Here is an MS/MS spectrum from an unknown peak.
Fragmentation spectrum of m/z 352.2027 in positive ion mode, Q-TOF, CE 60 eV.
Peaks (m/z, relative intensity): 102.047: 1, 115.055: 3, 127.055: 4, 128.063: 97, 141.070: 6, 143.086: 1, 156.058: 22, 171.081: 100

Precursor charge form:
[M+H]+
Give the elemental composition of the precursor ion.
C21H26N3O2+
State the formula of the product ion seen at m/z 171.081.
C12H11O+
What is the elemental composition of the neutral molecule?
C21H25N3O2
Degree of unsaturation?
11
What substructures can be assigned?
methoxy, secondary amine, benzene ring, imidazole
What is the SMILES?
COc1ccc2cc(CNCC3CCOC3c3nccn3C)ccc2c1
Exam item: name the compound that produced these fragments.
[(6-methoxynaphthalen-2-yl)methyl]({[(2R,3S)-2-(1-methyl-1H-imidazol-2-yl)oxolan-3-yl]methyl})amine
